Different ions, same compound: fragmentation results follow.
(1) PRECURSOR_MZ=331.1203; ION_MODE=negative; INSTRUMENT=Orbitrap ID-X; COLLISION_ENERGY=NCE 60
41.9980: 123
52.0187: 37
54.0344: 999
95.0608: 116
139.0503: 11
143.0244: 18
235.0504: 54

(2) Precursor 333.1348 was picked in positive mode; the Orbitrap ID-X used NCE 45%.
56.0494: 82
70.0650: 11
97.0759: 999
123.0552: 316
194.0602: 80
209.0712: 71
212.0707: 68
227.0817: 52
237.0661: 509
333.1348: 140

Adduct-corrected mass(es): 332.1276 from 331.1203 as [M-H]-; 332.1275 from 333.1348 as [M+H]+.
Question: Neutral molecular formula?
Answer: C19H16N4O2
Question: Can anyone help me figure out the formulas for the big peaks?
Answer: from the [M-H]- precursor, 235.0504 C14H7N2O2-, 95.0608 C5H7N2-, 41.9980 CNO-
Question: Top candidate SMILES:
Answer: c1(-c2nc3ccccc3o2)cccc(NC(=O)c2cc(C)nn2C)c1
